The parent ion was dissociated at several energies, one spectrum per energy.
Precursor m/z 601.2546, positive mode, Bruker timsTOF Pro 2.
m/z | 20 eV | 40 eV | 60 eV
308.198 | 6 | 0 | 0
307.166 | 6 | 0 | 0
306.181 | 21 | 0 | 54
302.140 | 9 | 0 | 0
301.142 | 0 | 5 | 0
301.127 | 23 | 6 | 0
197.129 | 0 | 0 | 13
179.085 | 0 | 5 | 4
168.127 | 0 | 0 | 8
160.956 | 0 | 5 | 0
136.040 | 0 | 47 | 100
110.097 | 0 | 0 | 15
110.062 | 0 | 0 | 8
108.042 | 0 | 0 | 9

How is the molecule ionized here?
[2M+H]+
Anyone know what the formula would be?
C15H16N4O3
Report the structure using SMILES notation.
Cc1ccnc(O)c1C(=O)N1CCc2c(ncn(C)c2=O)C1
